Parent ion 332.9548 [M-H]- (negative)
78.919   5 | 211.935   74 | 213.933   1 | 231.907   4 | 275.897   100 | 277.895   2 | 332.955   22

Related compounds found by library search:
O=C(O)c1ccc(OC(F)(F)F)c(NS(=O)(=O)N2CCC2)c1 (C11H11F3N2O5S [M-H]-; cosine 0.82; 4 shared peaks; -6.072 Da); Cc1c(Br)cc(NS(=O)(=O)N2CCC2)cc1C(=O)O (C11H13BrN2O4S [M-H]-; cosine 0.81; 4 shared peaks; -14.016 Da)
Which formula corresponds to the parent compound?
C10H11BrN2O4S
Parent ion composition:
C10H10BrN2O4S-
Which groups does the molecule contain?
carboxylic acid; aniline nitrogen; sulfonamide; benzene ring; aryl bromide
Structure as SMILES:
O=C(O)c1cc(Br)cc(NS(=O)(=O)N2CCC2)c1
Instrument:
Bruker timsTOF Pro 2
CE:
20 eV
Collision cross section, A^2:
161.9
